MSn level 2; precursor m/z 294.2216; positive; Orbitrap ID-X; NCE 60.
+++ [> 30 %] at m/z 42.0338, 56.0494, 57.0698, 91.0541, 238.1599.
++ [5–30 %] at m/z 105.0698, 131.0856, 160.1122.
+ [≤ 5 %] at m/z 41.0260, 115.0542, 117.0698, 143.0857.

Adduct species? [M+H]+. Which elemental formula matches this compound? C21H27N. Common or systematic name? Budipine. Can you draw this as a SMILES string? CC(C)(C)N1CCC(c2ccccc2)(c2ccccc2)CC1.
